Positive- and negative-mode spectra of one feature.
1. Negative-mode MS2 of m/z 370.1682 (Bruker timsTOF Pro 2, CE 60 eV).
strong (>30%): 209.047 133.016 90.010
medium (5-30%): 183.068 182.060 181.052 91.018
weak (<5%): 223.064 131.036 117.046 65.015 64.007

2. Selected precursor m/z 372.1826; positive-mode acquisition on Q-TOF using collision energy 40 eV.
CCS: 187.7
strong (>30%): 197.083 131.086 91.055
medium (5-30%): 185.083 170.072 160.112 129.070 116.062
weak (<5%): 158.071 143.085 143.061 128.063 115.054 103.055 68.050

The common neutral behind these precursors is 371.1755 from 370.1682 as [M-H]-, 371.1753 from 372.1826 as [M+H]+.
Based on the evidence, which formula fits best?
C22H21N5O
Fragmentation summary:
from the [M-H]- precursor, 209.047 C11H5N4O-, 183.068 C10H7N4-, 181.052 C10H5N4-, 133.016 C5HN4O-, 90.010 C4N3-
What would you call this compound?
2-(2-benzylazetidin-1-yl)-N-(4-cyano-1-phenyl-1H-pyrazol-5-yl)acetamide
Structure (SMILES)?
N#Cc1cnn(-c2ccccc2)c1NC(=O)CN1CCC1Cc1ccccc1
